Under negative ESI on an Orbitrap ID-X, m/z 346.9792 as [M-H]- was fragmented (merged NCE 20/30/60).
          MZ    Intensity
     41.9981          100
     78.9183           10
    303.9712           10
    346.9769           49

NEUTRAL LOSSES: CHNO (isocyanic acid) to 303.9712
FORMULA: C13H9BrN4O3
NAME: Azumolene
SMILES: O=C1CN(N=Cc2ncc(-c3ccc(Br)cc3)o2)C(=O)N1
